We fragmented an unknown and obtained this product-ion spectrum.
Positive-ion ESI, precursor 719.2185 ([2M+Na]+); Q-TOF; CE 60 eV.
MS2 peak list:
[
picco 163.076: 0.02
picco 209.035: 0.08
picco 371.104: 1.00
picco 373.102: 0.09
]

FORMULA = C17H20N2O4S
SMILES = Cc1csc(=O)n1CCC(=O)NC(C)c1ccc2c(c1)OCCO2
